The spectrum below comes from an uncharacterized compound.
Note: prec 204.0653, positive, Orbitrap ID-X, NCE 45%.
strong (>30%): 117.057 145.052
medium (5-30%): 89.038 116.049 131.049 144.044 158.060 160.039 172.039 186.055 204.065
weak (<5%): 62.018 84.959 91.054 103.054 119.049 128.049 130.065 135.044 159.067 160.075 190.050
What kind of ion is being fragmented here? [M+H]+
Enter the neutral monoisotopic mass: 203.0582
Looking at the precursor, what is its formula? C11H10NO3+
List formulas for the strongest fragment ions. 186.055 C11H8NO2+, 172.039 C10H6NO2+, 160.039 C9H6NO2+, 145.052 C9H7NO+, 117.057 C8H7N+
Annotate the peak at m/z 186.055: C11H8NO2+
Neutral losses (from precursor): H2O (water) to 186.055
Which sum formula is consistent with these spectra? C11H9NO3
What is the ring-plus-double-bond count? 8
Assigned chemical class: Isoquinolines and derivatives
Predicted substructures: carboxylic acid; benzene ring; pyridine
Can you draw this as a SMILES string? Cn1cc(C(=O)O)c2ccccc2c1=O
